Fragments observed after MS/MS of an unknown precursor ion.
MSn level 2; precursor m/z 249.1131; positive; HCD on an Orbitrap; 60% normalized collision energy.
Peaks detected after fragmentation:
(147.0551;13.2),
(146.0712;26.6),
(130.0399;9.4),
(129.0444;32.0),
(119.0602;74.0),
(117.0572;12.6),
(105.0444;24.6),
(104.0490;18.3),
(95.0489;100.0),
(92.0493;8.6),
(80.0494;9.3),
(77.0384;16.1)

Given [M+H]+, one obtains M = 249.1131 - 1.0073 = 248.1058 Da.
Q: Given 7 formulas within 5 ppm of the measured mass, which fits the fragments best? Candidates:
C11H17FO5 -0.7 ppm, 29%
C7H16N6O2S +1.1 ppm, 39%
C15H12N4 -1.5 ppm, 67%
C14H16O4 +3.9 ppm, 34%
C12H18F2OS +4.8 ppm, 34%
Assigned: C15H12N4; ppm error -1.5; rings + double bonds 12.
Diagnostic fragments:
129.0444 C8H5N2+, loss of C7H8N2
105.0444 C6H5N2+, loss of C9H8N2
77.0384 C6H5+, loss of C9H8N4; phenyl
Pretty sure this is Cc1nc2ccccc2nc1N=Nc1ccccc1 - formula checks out as C15H12N4.
